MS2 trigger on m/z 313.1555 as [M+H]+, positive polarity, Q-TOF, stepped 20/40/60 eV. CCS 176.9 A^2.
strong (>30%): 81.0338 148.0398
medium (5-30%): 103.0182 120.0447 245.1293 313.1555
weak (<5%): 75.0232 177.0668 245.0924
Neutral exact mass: 312.1474
What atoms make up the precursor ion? C18H21N2O3+
Give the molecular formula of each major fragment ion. 245.1293 C14H17N2O2+; 148.0398 C8H6NO2+; 120.0447 C7H6NO+; 103.0182 C7H3O+; 81.0338 C5H5O+
Fragment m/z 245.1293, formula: C14H17N2O2+
Loss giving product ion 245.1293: C4H4O
Formula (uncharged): C18H20N2O3
double_bond_equivalents: 10
Structural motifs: amide; benzene ring; furan
Top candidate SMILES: c1(C(N)=O)ccc(C(=O)N(Cc2ccco2)C2CCCC2)cc1
